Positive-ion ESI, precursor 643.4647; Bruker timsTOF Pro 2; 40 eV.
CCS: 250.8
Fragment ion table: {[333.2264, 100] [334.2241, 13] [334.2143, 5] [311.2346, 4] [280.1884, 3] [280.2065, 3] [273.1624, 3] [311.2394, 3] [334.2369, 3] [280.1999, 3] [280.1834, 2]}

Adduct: [2M+Na]+
Precursor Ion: C32H60N8NaO4+
Fragments: 333.2264 C16H30N4NaO2+
Formula: C16H30N4O2
Groups: urea; piperidine; long alkyl chain
Smiles: CNC(=O)NC1CCN(C(=O)NC2CCCCCCC2)CC1
